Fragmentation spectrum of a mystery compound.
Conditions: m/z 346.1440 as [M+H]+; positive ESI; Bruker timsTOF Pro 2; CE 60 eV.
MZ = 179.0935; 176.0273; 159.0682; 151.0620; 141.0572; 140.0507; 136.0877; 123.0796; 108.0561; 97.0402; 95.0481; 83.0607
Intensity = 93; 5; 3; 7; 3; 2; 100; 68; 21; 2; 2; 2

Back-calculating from [M+H]+, 346.1440 - 1.0073 yields a neutral mass of 345.1367 Da.
Elemental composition C17H20ClN5O (+3.1 ppm, RDBE 10), picked from 65 formulas within 10 ppm.
Annotated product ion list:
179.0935 C8H11N4O+, loss of C9H10ClN
176.0273 C10H7ClN+, loss of C7H14N4O
151.0620 C6H7N4O+, loss of C11H14ClN
136.0877 C7H10N3+, loss of C10H11ClN2O
108.0561 C5H6N3+, loss of C12H15ClN2O
Annotation: O=C(NCCc1nnc2n1CCC2)N1CCc2ccc(Cl)cc2C1, C17H20ClN5O
